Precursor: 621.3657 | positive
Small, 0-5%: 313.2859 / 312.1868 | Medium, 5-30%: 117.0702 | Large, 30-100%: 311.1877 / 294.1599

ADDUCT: [2M+H]+
NEUTRAL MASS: 310.1794
FORMULA: C18H22N4O
PRECURSOR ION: C36H45N8O2+
FRAGMENTS: 311.1877 C18H23N4O+, 294.1599 C18H20N3O+, 117.0702 C9H9+
SMILES: Cn1cc(C2NC(=O)CCC2NCC=Cc2ccccc2)cn1
INSTRUMENT: Bruker timsTOF Pro 2
COLLISION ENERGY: 20 eV
CCS: 253.2
